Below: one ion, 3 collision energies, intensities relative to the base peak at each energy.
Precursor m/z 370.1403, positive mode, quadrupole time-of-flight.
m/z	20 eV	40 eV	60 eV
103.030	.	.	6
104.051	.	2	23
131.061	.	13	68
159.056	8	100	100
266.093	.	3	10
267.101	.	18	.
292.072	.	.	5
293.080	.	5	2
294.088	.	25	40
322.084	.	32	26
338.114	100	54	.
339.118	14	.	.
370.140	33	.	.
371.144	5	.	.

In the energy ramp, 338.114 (C18H16N3O4+) starts as the base peak and 159.056 (C9H7N2O+) ends as it.
{"adduct": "[M+H]+", "fragments": "338.114 C18H16N3O4+, 322.084 C17H12N3O4+, 294.088 C16H12N3O3+, 159.056 C9H7N2O+, 131.061 C8H7N2+, 104.051 C7H6N+", "formula": "C19H19N3O5", "smiles": "COc1cc(NC(=O)c2cn3c(C)cccc3n2)c(C(=O)OC)cc1OC"}
